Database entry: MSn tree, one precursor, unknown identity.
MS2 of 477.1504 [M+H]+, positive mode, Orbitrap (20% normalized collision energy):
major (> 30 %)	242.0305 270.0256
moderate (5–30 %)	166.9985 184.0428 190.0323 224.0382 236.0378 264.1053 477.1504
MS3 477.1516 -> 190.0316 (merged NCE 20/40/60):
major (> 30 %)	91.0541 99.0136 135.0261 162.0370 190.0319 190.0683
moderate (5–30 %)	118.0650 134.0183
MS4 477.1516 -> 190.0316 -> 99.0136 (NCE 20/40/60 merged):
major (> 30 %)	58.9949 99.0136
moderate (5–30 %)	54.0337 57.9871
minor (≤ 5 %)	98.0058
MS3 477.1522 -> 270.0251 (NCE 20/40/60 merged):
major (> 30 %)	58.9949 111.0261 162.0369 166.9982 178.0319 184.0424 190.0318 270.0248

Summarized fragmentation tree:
C23H29N2O5S2+ -(C13H21NO4S)-> C10H8NOS+ -(C6H3O)-> C4H5NS+
C23H29N2O5S2+ -(C12H17NO2)-> C11H12NO3S2+
1. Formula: C23H28N2O5S2
2. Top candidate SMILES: CCOC(=O)C(CCc1ccccc1)NC1CSC(c2cccs2)CN(CC(=O)O)C1=O
3. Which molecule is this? Temocapril
